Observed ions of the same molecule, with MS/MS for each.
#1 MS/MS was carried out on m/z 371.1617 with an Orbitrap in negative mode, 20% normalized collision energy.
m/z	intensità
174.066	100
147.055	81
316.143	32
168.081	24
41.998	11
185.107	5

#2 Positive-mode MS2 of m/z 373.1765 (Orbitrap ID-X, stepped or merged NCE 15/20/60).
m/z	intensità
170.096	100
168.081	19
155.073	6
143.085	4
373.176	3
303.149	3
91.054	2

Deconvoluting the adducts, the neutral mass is 372.1690 from 371.1617 as [M-H]-; 372.1692 from 373.1765 as [M+H]+.
Write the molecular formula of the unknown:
C21H20N6O
Which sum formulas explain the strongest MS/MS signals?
from the [M-H]- precursor, 147.055 C6H5N5-, 41.998 CNO-
Candidate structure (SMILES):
O=C(NC1CCCc2c1[nH]c1ccccc21)C(c1ccccc1)n1cnnn1
